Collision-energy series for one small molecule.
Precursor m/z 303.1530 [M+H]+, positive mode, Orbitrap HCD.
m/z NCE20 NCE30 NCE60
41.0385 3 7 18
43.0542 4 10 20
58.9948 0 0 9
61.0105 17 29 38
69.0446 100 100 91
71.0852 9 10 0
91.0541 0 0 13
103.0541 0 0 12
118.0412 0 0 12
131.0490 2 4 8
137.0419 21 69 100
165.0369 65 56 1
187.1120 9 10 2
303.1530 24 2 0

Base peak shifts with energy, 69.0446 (C3H5N2+) first, then 137.0419 (C8H9S+) at the top of the ramp.
1. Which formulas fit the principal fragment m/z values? 165.0369 C9H9OS+; 137.0419 C8H9S+; 118.0412 C8H6O+; 103.0541 C8H7+; 91.0541 C7H7+; 71.0852 C5H11+; 69.0446 C3H5N2+; 43.0542 C3H7+
2. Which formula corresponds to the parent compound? C17H22N2OS
3. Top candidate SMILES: CCCCCOc1ccccc1C(=CSC)n1ccnc1
4. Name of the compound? Neticonazole
